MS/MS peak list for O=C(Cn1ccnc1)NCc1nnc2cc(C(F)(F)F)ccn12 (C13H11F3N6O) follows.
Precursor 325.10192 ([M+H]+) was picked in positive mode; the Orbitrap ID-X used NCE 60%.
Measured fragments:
(53.03856) 2, (54.03379) 3 C3H4N+, (81.04457) 55 C4H5N2+, (109.03953) 5 C5H5N2O+, (146.02114) 3, (152.03047) 3, (164.03165) 20, (172.03680) 6
(188.04285) 22 C7H5F3N3+, (200.04281) 100 C8H5F3N3+, (201.05072) 5, (215.05384) 4 C8H6F3N4+, (257.06415) 2 C10H8F3N4O+
